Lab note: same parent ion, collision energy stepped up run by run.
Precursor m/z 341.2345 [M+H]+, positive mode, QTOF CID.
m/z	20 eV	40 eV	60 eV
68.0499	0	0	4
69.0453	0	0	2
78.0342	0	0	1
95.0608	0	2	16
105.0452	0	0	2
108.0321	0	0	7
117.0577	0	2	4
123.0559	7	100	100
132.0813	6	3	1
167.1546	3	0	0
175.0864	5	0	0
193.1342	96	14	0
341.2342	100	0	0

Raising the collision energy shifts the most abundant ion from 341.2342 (C20H29N4O+) to 123.0559 (C6H7N2O+).
fragments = 193.1342 C11H17N2O+, 123.0559 C6H7N2O+, 95.0608 C5H7N2+
formula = C20H28N4O
smiles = CCc1c(C(=O)NCC2(c3ccccn3)CC2)cnn1C(CC)CC
name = 5-ethyl-1-(pentan-3-yl)-N-{[1-(pyridin-2-yl)cyclopropyl]methyl}-1H-pyrazole-4-carboxamide
